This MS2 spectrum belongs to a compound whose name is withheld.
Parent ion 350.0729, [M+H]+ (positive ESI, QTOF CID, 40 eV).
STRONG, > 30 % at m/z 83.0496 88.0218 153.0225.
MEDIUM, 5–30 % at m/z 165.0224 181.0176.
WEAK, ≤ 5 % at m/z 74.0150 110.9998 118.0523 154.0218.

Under [M+H]+, neutral M equals 350.0729 - 1.0073 = 349.0656 Da.
Formula: C16H16ClN3O2S, +1.3 ppm, RDBE 10 (one of 104 candidates at 10 ppm).
Top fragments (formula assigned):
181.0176 C8H6ClN2O+, loss of C8H11NOS
165.0224 C8H6ClN2+, loss of C8H11NO2S
153.0225 C7H6ClN2+, loss of C9H11NO2S
110.9998 C6H4Cl+, loss of C10H13N3O2S
88.0218 C3H6NS+, loss of C13H11ClN2O2
83.0496 C5H7O+, loss of C11H10ClN3OS
Taken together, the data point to O=C(C1CCC1)N1CSCC1c1nc(-c2cccc(Cl)c2)no1 (C16H16ClN3O2S).
